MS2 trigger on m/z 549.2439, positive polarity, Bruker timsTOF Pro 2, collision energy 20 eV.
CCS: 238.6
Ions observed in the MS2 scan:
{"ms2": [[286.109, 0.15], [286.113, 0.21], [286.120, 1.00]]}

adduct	[2M+Na]+
formula	C13H17N3O3
